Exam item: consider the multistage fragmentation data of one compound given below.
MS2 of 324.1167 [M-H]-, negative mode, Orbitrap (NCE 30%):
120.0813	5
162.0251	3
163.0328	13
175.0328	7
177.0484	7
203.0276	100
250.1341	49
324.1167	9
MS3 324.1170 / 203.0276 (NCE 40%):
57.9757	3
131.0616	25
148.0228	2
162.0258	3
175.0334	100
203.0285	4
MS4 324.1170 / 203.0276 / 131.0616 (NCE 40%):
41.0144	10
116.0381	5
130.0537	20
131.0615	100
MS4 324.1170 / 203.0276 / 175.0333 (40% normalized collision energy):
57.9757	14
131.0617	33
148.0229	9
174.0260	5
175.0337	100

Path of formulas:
C18H18N3OS-, minus C8H11N gives C10H7N2OS-, minus C2OS gives C8H7N2-
C18H18N3OS-, minus C8H11N gives C10H7N2OS-, minus CO gives C9H7N2S-
formula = C18H19N3OS
smiles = [nH]1c(SCC(=O)Nc2ccc(C)c(C)c2)nc2ccc(C)cc12
